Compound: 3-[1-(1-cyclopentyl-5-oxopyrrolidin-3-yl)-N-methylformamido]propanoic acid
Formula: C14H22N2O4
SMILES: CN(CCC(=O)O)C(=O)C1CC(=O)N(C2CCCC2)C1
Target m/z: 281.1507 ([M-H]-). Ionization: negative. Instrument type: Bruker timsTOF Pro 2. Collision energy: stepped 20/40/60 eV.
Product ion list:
Strong (over 30%) at m/z 112.0398 [C5H6NO2-]; 209.1293 [C11H17N2O2-]; 281.1498 [C14H21N2O4-].
Medium (5 to 30%) at m/z 84.0442 [C4H6NO-]; 102.0552 [C4H8NO2-].
CCS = 179.1
